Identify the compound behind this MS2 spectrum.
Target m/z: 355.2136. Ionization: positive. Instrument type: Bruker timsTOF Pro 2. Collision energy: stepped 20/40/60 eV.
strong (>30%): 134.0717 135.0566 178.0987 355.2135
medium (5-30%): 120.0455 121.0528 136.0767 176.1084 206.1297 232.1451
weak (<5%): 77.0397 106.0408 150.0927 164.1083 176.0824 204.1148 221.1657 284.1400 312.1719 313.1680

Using [M+H]+, the arithmetic 355.2136 - 1.0073 gives 354.2063 Da for M.
Of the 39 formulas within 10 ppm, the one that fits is C20H26N4O2 (+2.1 ppm, RDBE 10).
Identify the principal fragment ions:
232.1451 C13H18N3O+, loss of C7H9NO
206.1297 C11H16N3O+, loss of C9H11NO
178.0987 C9H12N3O+, loss of C11H15NO
135.0566 C7H7N2O+, loss of C13H20N2O
134.0717 C7H8N3+, loss of C13H19NO2
Substructure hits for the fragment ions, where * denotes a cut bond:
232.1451 *CCC(C)N(CC*)C(=O)c1n[nH]c2c1CCC2
135.0566 *C(=O)c1n[nH]c2c1CCC2
Pretty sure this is 4-{1H,4H,5H,6H-cyclopenta[c]pyrazole-3-carbonyl}-1-(2-methoxyphenyl)-5-methyl-1,4-diazepane, C20H26N4O2, SMILES [nH]1nc(C(=O)N2CCN(c3ccccc3OC)CCC2C)c2c1CCC2.
